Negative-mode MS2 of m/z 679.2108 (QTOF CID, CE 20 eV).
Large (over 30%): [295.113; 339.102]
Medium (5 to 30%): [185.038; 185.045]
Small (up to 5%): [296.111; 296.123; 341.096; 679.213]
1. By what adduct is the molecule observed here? [2M-H]-
2. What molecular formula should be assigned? C15H20N2O5S
3. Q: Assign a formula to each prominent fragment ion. 339.102 C15H19N2O5S-; 185.038 C7H9N2O2S-
4. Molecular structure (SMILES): C1CCCC1C(C(=O)O)C(=O)Nc1cccc(S(=O)(=O)NC)c1
